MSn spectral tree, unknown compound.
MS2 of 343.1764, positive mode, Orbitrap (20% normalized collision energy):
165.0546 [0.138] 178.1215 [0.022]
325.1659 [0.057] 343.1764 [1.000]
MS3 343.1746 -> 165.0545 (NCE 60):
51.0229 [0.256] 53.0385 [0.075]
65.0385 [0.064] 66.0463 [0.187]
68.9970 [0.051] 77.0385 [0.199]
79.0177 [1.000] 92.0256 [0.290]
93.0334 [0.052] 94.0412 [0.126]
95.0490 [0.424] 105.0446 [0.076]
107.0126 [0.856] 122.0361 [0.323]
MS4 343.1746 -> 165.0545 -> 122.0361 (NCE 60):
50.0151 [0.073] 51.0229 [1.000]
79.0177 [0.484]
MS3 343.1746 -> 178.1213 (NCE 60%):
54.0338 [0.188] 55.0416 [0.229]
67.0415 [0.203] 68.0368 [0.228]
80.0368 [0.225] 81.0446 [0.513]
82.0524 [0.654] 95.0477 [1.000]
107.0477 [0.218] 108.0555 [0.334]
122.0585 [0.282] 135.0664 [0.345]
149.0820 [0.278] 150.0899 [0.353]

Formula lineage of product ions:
C18H23N4O3+ -(C9H14N4)-> C9H9O3+ -(C2H3O)-> C7H6O2+
C18H23N4O3+ -(C9H9O3)-> C9H14N4+
1. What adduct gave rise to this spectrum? [M+H]+
2. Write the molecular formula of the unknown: C18H22N4O3
3. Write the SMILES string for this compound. COc1cc(OC)cc(C(=O)NCc2ccnc(N3CCCC3)n2)c1
